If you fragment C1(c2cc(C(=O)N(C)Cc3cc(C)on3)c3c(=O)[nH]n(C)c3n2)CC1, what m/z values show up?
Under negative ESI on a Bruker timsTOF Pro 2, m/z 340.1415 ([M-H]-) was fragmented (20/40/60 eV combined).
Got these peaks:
82.0298, 23% (C4H4NO-)
132.0458, 4%
173.0593, 23%
187.0756, 16%
230.0818, 19%
242.0810, 33%
245.1045, 62% (C12H13N4O2-)
257.1038, 5% (C13H13N4O2-)
266.0911, 9%
297.1258, 4%
340.1415, 100% (C17H18N5O3-)
CCS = 195.7
